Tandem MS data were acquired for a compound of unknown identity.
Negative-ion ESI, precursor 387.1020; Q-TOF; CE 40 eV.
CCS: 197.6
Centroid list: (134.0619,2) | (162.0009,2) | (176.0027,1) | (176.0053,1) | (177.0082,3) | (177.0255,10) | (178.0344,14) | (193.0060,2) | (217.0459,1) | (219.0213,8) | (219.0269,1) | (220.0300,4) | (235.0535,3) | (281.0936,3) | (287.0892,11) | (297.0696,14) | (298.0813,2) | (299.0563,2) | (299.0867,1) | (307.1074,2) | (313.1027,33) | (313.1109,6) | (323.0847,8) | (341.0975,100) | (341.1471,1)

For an [M+HCOO]- ion, the uncharged species has mass 387.1020 - 44.9982 = 342.1038 Da.
Taking C18H18N2O3S from the 86 candidates at 10 ppm (0.0 ppm error, RDBE 11).
Peak-by-peak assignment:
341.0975 C18H17N2O3S-, loss of formic acid from the adduct (CH2O2)
313.1027 C17H17N2O2S-, loss of C2H2O3
297.0696 C16H13N2O2S-, loss of C3H6O3
178.0344 C9H8NOS-, loss of C10H11NO4
177.0255 C9H7NOS-, loss of C10H12NO4
Correct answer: COc1ccc(CNC(=O)c2ccc3c(c2)NC(=O)C(C)S3)cc1 with formula C18H18N2O3S
